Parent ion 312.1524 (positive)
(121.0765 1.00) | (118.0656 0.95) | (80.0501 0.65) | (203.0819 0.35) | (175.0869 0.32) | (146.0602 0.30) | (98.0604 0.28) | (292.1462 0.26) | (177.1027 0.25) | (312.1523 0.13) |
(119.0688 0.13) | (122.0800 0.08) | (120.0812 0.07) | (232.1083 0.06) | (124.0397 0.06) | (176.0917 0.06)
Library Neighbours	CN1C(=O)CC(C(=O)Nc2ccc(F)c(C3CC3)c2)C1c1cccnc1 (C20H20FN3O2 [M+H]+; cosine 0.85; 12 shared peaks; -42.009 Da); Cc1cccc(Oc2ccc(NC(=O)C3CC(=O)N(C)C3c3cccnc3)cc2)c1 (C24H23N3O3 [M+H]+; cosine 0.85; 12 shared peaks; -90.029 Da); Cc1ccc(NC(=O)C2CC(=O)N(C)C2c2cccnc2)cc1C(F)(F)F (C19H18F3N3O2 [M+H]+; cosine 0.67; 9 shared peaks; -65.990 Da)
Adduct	[M+H]+
Formula	C15H19F2N3O2
Fragments	203.0819 C11H11N2O2+; 121.0765 C7H9N2+; 118.0656 C8H8N+
Rdbe	7
Smiles	CN1C(=O)CC(C(=O)NCCC(C)(F)F)C1c1cccnc1
Instrument	Bruker timsTOF Pro 2
Collision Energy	40 eV
Ccs	177.5
